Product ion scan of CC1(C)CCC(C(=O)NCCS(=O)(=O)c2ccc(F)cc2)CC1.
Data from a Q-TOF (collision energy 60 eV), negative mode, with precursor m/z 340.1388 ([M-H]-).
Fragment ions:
30-100% | 95.0294 [C6H4F-] / 95.0321
5-30% | 158.9912 / 158.9939 [C6H4FO2S-] / 158.9964 / 78.9851 [CH3O2S-] / 63.9620 [O2S-] / 134.0277 [C4H8NO2S-]
